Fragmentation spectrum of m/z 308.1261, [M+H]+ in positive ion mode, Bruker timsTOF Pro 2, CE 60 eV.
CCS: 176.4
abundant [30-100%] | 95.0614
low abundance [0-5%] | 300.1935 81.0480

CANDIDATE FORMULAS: C15H13N7O (+2.2 ppm), C14H26ClNS2 (-2.3 ppm), C7H14F5N7O (+2.7 ppm), C11H21ClF3NO3 (+8.5 ppm); 39 CHNOPSFCl formulas within 10 ppm
FORMULA: C15H13N7O
FRAGMENTS: 95.0614 C5H7N2+
SMILES: Cn1ccnc1Cn1cnc2c(nnn2-c2ccccc2)c1=O
